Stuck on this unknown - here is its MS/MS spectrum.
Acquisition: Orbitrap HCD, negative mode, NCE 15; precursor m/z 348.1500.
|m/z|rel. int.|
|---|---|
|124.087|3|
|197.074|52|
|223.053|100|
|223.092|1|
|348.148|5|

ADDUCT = [M-H]-
PRECURSOR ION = C16H22N5O2S-
FORMULA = C16H23N5O2S
GROUPS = amide, urea, thiophene, pyrazole
SMILES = C(C)Cn1nccc1NC(=O)NC(CC)C(=O)NCc1cccs1
